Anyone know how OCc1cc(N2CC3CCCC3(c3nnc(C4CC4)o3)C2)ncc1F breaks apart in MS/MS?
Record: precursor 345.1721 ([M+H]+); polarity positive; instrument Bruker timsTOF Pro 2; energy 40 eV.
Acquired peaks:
LOW ABUNDANCE [0-5%]: 77.039
LESS ABUNDANT [5-30%]: 327.162 [C18H20FN4O+],260.120,233.109 [C13H14FN2O+],217.114 [C13H14FN2+],193.077 [C10H10FN2O+],143.062 [C6H8FN2O+],137.071 [C7H9N2O+],126.035 [C6H5FNO+],111.055 [C5H7N2O+],109.065,93.070,91.055 [C7H7+],81.070 [C6H9+],79.055 [C6H7+]
ABUNDANT [30-100%]: 345.173 [C18H22FN4O2+],235.125 [C13H16FN2O+],191.118 [C11H15N2O+],169.077 [C8H10FN2O+],155.062 [C7H8FN2O+]
